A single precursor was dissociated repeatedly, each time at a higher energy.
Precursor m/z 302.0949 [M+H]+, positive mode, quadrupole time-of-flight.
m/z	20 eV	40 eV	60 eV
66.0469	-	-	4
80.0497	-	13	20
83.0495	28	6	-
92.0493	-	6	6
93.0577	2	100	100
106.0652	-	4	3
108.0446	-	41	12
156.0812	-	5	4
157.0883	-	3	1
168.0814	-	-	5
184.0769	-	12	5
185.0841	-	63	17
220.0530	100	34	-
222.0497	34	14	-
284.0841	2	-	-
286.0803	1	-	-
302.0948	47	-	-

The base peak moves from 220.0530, C12H11ClNO+, at the lowest energy to 93.0577, C6H7N+, at the highest.
Give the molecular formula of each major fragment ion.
220.0530 C12H11ClNO+; 185.0841 C12H11NO+; 184.0769 C12H10NO+; 108.0446 C6H6NO+; 93.0577 C6H7N+; 83.0495 C5H7O+; 80.0497 C5H6N+
Formula:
C17H16ClNO2
2D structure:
O=C(Nc1ccccc1Oc1ccccc1Cl)C1CCC1
